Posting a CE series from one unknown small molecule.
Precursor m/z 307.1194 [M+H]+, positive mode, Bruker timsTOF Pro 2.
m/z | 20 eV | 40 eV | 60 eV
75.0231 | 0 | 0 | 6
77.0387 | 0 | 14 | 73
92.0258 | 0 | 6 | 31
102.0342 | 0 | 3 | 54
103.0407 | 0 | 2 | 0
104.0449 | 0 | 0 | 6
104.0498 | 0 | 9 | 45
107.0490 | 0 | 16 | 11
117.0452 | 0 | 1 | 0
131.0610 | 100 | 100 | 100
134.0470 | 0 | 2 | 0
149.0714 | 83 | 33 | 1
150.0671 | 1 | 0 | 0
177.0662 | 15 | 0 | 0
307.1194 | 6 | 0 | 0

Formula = C17H14N4O2
Smiles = COc1cccc(-c2noc(CNc3ccc(C#N)cc3)n2)c1
